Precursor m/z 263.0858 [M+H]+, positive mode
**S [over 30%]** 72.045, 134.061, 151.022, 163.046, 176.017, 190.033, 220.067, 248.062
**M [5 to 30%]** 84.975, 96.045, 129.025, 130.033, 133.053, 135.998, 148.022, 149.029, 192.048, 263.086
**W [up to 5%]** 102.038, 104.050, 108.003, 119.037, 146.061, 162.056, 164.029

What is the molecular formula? C13H14N2O2S. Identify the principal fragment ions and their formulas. 220.067 C11H12N2OS+, 176.017 C9H6NOS+, 163.046 C9H9NS+. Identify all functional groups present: amide, methoxy, benzene ring, thiazole. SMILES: COc1ccc(-c2ncc(C(=O)N(C)C)s2)cc1. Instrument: Bruker timsTOF Pro 2. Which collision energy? 40 eV. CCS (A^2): 159.5.
